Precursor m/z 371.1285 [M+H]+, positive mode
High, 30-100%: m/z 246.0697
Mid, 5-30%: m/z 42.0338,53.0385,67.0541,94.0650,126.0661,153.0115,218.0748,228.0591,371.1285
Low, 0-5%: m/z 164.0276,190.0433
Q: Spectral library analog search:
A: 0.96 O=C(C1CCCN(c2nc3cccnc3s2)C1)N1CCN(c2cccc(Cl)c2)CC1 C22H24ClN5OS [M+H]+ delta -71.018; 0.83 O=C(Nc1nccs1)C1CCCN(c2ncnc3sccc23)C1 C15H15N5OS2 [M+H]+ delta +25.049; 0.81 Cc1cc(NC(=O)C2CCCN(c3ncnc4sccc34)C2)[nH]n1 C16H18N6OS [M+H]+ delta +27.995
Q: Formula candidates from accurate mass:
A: C17H18N6O2S (+0.1 ppm), C15H12F2N10 (-0.6 ppm), C15H20FN4O4P (+1.6 ppm), C12H18F4N6OS (+3.6 ppm), C10H21ClFN8O2P (+3.9 ppm); 58 CHNOPSFCl formulas within 5 ppm
Q: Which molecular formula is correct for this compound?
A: C17H18N6O2S
Q: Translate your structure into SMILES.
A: n1cnc2sccc2c1N1CCCC(C(=O)Nc2cc(OC)ncn2)C1
Q: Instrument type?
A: Orbitrap ID-X, MSn scans merged into one pseudo-MS2
Q: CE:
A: merged NCE 20/30/40/60
